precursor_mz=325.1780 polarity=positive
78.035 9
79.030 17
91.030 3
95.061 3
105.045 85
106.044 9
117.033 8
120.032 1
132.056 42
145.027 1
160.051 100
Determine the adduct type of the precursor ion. [M+H]+
Formula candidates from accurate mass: C14H29O6P (+1.7 ppm), C17H20N6O (+2.7 ppm), C16H25ClN4O (-3.0 ppm), C19H26F2S (-5.0 ppm); 35 CHNOPSFCl formulas within 10 ppm
Give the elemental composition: C17H20N6O
Unsaturation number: 11
Elucidated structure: Cc1cc(C2CCCN(C(=O)c3c(C)nn4cccnc34)C2)n[nH]1
Compound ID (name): 3-(5-methyl-1H-pyrazol-3-yl)-1-{2-methylpyrazolo[1,5-a]pyrimidine-3-carbonyl}piperidine
Which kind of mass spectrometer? Bruker timsTOF Pro 2
Energy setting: 60 eV
CCS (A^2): 175.0
